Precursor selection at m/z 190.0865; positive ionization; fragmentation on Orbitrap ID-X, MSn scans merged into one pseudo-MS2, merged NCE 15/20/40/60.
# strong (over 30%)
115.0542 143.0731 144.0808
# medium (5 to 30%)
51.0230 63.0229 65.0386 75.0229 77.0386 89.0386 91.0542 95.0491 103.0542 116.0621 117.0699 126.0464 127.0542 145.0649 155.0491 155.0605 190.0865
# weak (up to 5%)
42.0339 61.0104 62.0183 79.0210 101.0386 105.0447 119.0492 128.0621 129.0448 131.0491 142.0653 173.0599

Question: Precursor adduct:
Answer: [M+H]+
Question: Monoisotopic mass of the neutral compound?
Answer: 189.0790
Question: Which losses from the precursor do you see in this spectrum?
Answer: CH2O2 (formic acid (or H2O + CO)) to 144.0808, C2H5NO2 (glycine) to 115.0542
Question: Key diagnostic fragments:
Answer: 91.0542 = benzyl/tropylium, 77.0386 = phenyl
Question: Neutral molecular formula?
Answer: C11H11NO2
Question: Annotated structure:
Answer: C(N)(Cc1ccc(C#C)cc1)C(=O)O
